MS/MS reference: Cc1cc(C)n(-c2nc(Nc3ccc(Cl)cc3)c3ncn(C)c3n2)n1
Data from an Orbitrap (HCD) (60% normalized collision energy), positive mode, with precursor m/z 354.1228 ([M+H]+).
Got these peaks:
#1 42.0339 = 2.2
#2 97.0759 = 9.9
#3 121.0508 = 3.2
#4 129.0100 = 2.3
#5 138.0105 = 2.4
#6 139.0057 = 2.3
#7 148.0617 = 3.7
#8 190.0166 = 6.1
#9 195.0665 = 3.0
#10 196.0743 = 3.0
#11 222.0777 = 4.1
#12 223.0853 = 38.0
#13 243.0309 = 4.3
#14 258.0542 = 100.0
#15 277.1202 = 2.1
